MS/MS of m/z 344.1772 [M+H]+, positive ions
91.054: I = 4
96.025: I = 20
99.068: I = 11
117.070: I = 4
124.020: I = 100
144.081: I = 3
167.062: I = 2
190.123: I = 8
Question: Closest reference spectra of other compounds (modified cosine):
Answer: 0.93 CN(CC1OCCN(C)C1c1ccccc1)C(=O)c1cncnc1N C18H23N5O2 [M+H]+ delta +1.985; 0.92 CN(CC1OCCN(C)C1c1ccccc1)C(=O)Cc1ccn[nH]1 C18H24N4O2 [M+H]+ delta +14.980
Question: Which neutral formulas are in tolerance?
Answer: C19H22FN3O2 (+0.9 ppm), C15H31Cl2NO3 (+5.3 ppm), C12H19F2N9O (+5.4 ppm), C14H31ClNO4P (+5.8 ppm), C14H20F3N7 (-9.6 ppm); 41 CHNOPSFCl formulas within 10 ppm
Question: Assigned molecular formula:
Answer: C19H22FN3O2
Question: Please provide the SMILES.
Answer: CN(CC1OCCN(C)C1c1ccccc1)C(=O)c1cncc(F)c1
Question: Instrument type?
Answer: Bruker timsTOF Pro 2
Question: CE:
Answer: 40 eV
Question: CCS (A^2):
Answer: 184.3
